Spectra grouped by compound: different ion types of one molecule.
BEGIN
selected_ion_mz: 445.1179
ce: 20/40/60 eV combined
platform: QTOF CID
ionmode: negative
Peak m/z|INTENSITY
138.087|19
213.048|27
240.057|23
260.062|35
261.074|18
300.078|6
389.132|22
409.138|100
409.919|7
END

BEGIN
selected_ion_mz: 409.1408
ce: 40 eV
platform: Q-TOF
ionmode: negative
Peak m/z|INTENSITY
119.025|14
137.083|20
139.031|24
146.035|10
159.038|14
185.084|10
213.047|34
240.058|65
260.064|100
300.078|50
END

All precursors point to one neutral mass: 410.1485 from 445.1179 as [M+Cl]-; 410.1481 from 409.1408 as [M-H]-.
{"formula": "C18H18F4N6O", "fragments": "from the [M+Cl]- precursor, 409.138 C18H17F4N6O-, 389.132 C18H16F3N6O-", "smiles": "CCc1nc(CN2CCC(c3nc(-c4cccc(F)c4)no3)(C(F)(F)F)C2)n[nH]1"}
